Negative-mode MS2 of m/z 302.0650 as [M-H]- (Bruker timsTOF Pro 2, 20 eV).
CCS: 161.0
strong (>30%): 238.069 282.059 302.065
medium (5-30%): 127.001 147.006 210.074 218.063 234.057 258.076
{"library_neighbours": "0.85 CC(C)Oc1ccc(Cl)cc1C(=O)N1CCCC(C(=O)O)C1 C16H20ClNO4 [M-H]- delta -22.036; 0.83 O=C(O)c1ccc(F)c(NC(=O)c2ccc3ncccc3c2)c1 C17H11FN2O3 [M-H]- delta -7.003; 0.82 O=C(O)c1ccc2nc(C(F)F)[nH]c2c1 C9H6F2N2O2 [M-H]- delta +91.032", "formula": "C13H12F3NO4", "smiles": "O=C(O)C1CCCCN1C(=O)c1cc(F)c(F)c(O)c1F"}
